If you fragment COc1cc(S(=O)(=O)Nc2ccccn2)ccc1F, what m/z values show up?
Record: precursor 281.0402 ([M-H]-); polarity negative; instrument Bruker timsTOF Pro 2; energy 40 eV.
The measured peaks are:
- intense (30-100%): 202.0547
- moderate (5-30%): 91.0296 [C5H3N2-]	93.0453 [C5H5N2-]	136.0184	136.0215	175.0418	175.0458	201.0462
CCS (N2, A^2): 159.5
